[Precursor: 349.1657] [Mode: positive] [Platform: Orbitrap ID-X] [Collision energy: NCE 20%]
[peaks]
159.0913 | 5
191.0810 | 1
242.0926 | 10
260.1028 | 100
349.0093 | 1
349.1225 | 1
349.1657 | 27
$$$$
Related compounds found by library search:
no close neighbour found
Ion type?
[M+H]+
Which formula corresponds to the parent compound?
C20H20N4O2
Annotated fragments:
242.0926 C13H12N3O2+
SMILES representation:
O=C(Nc1ccc(C)cc1)c1cc(C(=O)Nc2ccc(C)cc2)nn1C
